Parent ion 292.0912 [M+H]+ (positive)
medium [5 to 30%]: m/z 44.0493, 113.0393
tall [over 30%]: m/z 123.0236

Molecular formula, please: C14H14FN3OS. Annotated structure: CN1CCc2nc(NC(=O)c3cccc(F)c3)sc2C1. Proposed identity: 3-FLUORO-N-{5-METHYL-4H,5H,6H,7H-[1,3]THIAZOLO[5,4-C]PYRIDIN-2-YL}BENZAMIDE. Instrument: Orbitrap ID-X. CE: NCE 60%.
